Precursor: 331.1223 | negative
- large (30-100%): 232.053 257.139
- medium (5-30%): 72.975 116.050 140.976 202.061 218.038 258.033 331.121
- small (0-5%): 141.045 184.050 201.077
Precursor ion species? [M-H]-. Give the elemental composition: C16H20N4O2S. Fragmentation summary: 232.053 C11H10N3OS-; 218.038 C10H8N3OS-; 184.050 C10H6N3O-; 72.975 C2HOS-. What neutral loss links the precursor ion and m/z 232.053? C5H9NO. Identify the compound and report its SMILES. CC(C)(C)NC(=O)CSc1nc(=O)c(-c2ccccc2)c(N)[nH]1. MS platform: Orbitrap ID-X. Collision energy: NCE 30.
